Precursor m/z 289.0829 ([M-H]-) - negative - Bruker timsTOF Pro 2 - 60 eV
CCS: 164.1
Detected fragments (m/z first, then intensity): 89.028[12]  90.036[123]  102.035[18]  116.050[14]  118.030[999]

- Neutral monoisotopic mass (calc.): 290.0903
- Peak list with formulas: 118.030 C7H4NO-, 90.036 C6H4N-
- Loss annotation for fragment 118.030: C7H9NO4
- What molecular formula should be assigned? C14H14N2O5
- What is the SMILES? c1(OCC(=O)N2CCOC(C(=O)O)C2)ccc(C#N)cc1
